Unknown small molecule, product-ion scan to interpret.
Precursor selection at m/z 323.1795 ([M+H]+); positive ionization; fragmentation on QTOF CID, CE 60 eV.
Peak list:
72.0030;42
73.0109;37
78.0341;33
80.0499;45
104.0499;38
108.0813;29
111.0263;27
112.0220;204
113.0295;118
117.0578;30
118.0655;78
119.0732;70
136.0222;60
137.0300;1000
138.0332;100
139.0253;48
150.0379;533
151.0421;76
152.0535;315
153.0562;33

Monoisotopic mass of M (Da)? 322.1715
Calculated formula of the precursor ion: C17H27N2O2S+
Fragment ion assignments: 152.0535 C8H10NS+, 150.0379 C8H8NS+, 137.0300 C7H7NS+, 113.0295 C5H7NS+, 112.0220 C5H6NS+
Formula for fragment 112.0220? C5H6NS+
Neutral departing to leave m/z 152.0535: C9H17NO2
Elemental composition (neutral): C17H26N2O2S
What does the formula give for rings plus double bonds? 6
Please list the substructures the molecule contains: amide, thiazole
Resolved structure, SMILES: c1sc(C(NC(=O)COC2CCCC(C)C2)C2CC2)nc1C
Library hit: N-[cyclopropyl(4-methyl-1,3-thiazol-2-yl)methyl]-2-[(3-methylcyclohexyl)oxy]acetamide
